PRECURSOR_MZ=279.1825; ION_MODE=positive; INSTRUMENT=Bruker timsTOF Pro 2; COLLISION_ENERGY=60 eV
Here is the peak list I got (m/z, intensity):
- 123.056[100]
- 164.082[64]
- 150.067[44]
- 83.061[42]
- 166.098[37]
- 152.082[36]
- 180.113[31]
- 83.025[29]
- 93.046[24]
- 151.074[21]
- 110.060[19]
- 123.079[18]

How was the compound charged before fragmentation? [M+H]+. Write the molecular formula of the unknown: C14H22N4O2. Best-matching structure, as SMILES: CC(C)CN1CCN(c2nc(C)cc(OC)n2)CC1=O.
